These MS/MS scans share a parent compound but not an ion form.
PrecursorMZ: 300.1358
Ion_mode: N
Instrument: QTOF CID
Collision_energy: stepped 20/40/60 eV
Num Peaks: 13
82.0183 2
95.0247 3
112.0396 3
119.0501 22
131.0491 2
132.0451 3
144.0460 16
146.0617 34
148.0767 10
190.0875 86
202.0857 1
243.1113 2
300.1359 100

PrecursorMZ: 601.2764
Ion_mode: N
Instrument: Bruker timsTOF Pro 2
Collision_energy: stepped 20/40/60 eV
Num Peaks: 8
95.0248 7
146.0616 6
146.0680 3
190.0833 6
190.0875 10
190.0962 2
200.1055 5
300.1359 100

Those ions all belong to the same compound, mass 301.1431 from 300.1358 as [M-H]-, 301.1418 from 601.2764 as [2M-H]-.
formula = C16H19N3O3
fragments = from the [2M-H]- precursor, 300.1359 C16H18N3O3-, 190.0875 C11H12NO2-, 146.0616 C9H8NO-, 95.0248 C4H3N2O-
smiles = Cc1noc(CCCC(=O)N2CCc3ccc(O)cc3C2)n1
